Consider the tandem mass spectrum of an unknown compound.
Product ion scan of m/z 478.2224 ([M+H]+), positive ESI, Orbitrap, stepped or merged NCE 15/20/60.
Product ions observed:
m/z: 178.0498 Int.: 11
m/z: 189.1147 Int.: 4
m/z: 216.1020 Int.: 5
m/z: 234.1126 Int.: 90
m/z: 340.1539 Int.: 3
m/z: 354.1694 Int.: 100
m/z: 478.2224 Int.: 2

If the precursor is [M+H]+, then M = 478.2224 - 1.0073 = 477.2151 Da.
Even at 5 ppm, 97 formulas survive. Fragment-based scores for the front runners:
C28H31NO6 0.0 ppm, 100%
C18H29F2N7O6 +0.8 ppm, 100%
C21H31N7O4S -1.5 ppm, 100%
C23H32ClN5O4 +1.8 ppm, 100%
Fragment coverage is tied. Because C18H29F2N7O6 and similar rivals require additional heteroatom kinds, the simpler C28H31NO6 is chosen (0.0 ppm; RDBE 14).
Assign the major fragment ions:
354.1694 C21H24NO4+, loss of C7H8O2
340.1539 C20H22NO4+, loss of C8H10O2
234.1126 C13H16NO3+, loss of C15H16O3
216.1020 C13H14NO2+, loss of C15H18O4
189.1147 C12H15NO+, loss of C16H17O5
Everything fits COc1ccc(C2C(C(=O)OCCOc3ccccc3)=C(C)NC3=C2C(=O)CC(C)(C)C3)cc1O, a C28H31NO6 molecule.
